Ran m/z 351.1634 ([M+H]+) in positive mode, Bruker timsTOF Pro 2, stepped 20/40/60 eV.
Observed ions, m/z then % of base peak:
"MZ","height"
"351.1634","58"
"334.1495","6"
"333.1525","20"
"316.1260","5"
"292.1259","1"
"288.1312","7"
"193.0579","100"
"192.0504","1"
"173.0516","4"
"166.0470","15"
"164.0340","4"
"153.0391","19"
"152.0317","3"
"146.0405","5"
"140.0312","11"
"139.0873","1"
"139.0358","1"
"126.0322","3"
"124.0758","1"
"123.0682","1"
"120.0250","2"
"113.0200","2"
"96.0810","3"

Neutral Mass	350.1554
Formula	C17H20F2N4O2
Fragments	333.1525 C17H19F2N4O+, 288.1312 C16H16F2N3+, 193.0579 C10H7F2N2+
Smiles	NC(=O)CC1(O)CCCN(Cc2ccn(-c3ccc(F)cc3F)n2)C1
